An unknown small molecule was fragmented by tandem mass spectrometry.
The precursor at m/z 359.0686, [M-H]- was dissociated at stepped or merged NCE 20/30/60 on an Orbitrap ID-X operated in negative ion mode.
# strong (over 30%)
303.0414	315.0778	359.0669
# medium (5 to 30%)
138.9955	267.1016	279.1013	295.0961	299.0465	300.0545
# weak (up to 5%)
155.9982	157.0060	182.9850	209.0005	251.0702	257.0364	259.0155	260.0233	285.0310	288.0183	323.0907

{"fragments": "315.0778 C18H16ClO3-; 303.0414 C16H12ClO4-; 300.0545 C17H13ClO3-", "formula": "C19H17ClO5", "rdbe": "11", "class": "Phenylpropanoids and polyketides / Depsides and depsidones", "name": "2-Chlorounguinol", "smiles": "Clc1c(O)cc2c(c1C)C(=O)Oc1c(C)c(O)cc(C(C)=CC)c1O2"}
